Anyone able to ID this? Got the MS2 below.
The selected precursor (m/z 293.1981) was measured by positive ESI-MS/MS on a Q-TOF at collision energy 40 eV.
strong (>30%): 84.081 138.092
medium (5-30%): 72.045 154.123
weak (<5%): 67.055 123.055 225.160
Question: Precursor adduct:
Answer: [M+H]+
Question: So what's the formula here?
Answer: C15H24N4O2
Question: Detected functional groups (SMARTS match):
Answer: amide, alcohol, tertiary amine, pyrrolidine, pyrazole
Question: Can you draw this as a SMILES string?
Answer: O=C(CCn1cccn1)NC1CCCC1N1CCC(O)C1
